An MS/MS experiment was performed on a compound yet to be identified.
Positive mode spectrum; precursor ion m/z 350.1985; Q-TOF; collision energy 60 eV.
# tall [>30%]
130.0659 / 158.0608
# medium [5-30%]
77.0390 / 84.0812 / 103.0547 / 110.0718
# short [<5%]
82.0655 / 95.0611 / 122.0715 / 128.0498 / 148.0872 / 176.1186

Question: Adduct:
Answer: [M+H]+
Question: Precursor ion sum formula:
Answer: C20H24N5O+
Question: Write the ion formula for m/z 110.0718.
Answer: C5H8N3+
Question: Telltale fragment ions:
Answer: 130.0659 = indolylmethyl (quinolinium); 84.0812 = tetrahydropyridinium (piperidine type); 77.0390 = phenyl
Question: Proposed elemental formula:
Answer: C20H23N5O
Question: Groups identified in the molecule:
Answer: amide, aniline nitrogen, benzene ring, indole, piperidine
Question: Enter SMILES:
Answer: Cc1ccc(NC2CCN(C(=O)c3c(C)[nH]c4ccccc34)CC2)nn1
Question: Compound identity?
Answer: 6-methyl-N-[1-(2-methyl-1H-indole-3-carbonyl)piperidin-4-yl]pyridazin-3-amine
